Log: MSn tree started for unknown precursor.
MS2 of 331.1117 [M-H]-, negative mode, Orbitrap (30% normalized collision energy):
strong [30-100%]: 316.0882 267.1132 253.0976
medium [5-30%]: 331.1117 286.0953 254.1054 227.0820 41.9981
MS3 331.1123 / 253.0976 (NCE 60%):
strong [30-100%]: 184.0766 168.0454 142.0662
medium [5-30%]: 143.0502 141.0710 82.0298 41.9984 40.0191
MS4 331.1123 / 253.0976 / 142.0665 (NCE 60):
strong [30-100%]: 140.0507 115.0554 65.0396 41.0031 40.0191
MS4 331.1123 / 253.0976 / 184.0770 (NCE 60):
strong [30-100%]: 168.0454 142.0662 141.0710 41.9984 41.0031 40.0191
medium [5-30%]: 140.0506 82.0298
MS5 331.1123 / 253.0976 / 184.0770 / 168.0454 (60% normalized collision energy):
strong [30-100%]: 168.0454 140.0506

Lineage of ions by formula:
C17H19N2O3S-, minus C2H6OS gives C15H13N2O2-, minus C5H5NO2 gives C10H8N-
C17H19N2O3S-, minus C2H6OS gives C15H13N2O2-, minus C3H3NO gives C12H10NO-, minus CH4 gives C11H6NO-
Which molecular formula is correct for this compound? C17H20N2O3S. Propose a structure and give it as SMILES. Cc1[nH]c(=O)c(C(=O)NC(C)C[S+](C)[O-])cc1-c1ccccc1.
